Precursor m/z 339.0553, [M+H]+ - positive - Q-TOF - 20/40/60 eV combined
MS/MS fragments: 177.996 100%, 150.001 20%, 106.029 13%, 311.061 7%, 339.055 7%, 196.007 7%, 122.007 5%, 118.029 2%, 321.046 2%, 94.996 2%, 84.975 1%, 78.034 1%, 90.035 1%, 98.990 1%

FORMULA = C16H10N4O3S
SMILES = O=C(Nc1cccc(-c2nnco2)c1)c1csc(-c2ccoc2)n1
